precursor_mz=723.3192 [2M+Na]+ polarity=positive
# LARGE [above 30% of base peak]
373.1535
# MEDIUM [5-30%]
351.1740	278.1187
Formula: C18H23FN2O4
What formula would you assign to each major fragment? 373.1535 C18H23FN2NaO4+, 278.1187 C15H17FNO3+
Output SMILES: COc1ccc(CC(=O)N2C(C(=O)N(C)C)CC3OCCC32)cc1F
Which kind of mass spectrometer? Bruker timsTOF Pro 2
Energy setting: stepped 20/40/60 eV
CCS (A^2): 242.7
